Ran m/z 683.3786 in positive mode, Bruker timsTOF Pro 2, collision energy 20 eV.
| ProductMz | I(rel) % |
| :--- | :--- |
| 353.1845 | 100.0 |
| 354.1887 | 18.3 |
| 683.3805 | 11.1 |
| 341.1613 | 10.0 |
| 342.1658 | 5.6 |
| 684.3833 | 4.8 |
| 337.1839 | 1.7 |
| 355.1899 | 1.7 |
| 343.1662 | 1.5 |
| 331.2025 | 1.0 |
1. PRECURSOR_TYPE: [2M+Na]+
2. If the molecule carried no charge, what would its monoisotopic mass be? 330.1943
3. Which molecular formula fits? C19H26N2O3
